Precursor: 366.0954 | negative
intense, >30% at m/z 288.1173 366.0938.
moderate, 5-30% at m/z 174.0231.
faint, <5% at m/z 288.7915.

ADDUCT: [M-H]-
FORMULA: C16H21N3O3S2
FRAGMENTS: 288.1173 C15H18N3OS-; 174.0231 C6H8NO3S-
NAME: 1-methanesulfonyl-N-[2-(propan-2-yl)-1,3-benzothiazol-6-yl]pyrrolidine-2-carboxamide
SMILES: CC(C)c1nc2ccc(NC(=O)C3CCCN3S(C)(=O)=O)cc2s1
INSTRUMENT: Bruker timsTOF Pro 2
COLLISION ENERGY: 20 eV
CCS: 203.9
